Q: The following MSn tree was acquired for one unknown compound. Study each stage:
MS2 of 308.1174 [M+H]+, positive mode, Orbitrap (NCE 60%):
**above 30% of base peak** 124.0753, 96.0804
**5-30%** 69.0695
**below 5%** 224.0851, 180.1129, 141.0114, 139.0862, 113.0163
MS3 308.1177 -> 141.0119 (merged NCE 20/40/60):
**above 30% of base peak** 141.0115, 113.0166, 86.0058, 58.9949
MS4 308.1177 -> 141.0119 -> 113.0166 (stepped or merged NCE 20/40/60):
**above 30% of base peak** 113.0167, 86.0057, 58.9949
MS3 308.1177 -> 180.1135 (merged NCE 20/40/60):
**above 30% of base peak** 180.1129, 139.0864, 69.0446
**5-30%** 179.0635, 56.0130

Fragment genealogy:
C13H18N5O2S+ -(C8H13N3O)-> C5H5N2OS+ -(CO)-> C4H5N2S+
C13H18N5O2S+ -(C4H4N2OS)-> C9H14N3O+
What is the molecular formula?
C13H17N5O2S
Tentative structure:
Cc1noc(C2CCCCN2CC(=O)Nc2nccs2)n1
